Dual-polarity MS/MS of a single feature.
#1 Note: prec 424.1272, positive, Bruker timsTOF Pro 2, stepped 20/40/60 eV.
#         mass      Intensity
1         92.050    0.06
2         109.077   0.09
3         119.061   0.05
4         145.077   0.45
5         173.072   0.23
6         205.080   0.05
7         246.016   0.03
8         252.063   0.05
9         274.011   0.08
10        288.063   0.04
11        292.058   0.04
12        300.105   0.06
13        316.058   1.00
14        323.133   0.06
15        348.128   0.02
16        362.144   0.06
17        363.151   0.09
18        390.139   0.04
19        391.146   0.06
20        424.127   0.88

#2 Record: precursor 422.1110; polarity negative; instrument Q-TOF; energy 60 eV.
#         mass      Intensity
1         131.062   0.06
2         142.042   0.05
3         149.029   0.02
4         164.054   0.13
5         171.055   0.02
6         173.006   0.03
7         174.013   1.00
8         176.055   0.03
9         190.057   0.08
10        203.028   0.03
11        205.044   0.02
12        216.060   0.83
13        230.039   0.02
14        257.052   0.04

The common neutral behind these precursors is 423.1199 from 424.1272 as [M+H]+; 423.1183 from 422.1110 as [M-H]-.
{"formula": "C21H21N5OS2", "fragments": "from the [M+H]+ precursor, 252.063 C11H14N3S2+; 205.080 C11H13N2S+; 173.072 C10H9N2O+; 145.077 C9H9N2+; 119.061 C7H7N2+", "smiles": "Cc1cccc2nc(CSc3nc(N)c4c5c(sc4n3)CC(C)CC5)cc(=O)n12"}
